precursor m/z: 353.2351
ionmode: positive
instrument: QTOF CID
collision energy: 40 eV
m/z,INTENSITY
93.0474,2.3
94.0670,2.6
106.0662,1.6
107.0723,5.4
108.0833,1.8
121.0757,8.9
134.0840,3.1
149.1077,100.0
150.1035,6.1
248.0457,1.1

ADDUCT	[M+H]+
FORMULA	C21H28N4O
SMILES	CCN(C)c1ccc(CN2CCC(C(=O)Nc3ccccc3)CC2)cn1
